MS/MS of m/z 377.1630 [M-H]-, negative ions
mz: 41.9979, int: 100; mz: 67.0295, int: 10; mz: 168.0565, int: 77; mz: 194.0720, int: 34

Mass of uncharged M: 378.1703. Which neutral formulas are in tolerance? C18H23FN4O4 (-0.2 ppm), C13H27ClN8OS (-3.8 ppm), C14H30F3N2O2PS (-4.0 ppm), C13H26N6O5S (+4.6 ppm); 45 CHNOPSFCl formulas within 5 ppm. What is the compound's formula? C18H23FN4O4. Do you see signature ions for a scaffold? 41.9979 = cyanate. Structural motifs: amide; piperazine; furan; pyrimidine; aryl fluoride. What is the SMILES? Cc1nc(N2CCN(C(=O)c3ccc(COC(C)C)o3)CC2)[nH]c(=O)c1F. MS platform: Orbitrap ID-X. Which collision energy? 45% (normalized).
